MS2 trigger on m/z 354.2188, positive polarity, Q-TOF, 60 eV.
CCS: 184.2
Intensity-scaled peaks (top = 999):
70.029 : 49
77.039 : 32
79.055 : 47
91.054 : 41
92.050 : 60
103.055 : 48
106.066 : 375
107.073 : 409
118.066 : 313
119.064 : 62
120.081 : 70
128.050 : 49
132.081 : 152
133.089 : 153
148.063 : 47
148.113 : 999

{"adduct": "[M+H]+", "neutral_mass": "353.2103", "precursor_ion": "C21H28N3O2+", "fragments": "148.113 C10H14N+; 107.073 C7H9N+; 106.066 C7H8N+", "formula": "C21H27N3O2", "rdbe": "10", "groups": "urea; benzene ring; pyridine; morpholine", "smiles": "Cc1cccnc1C(NC(=O)N1CCOCC1c1ccccc1)C(C)C"}
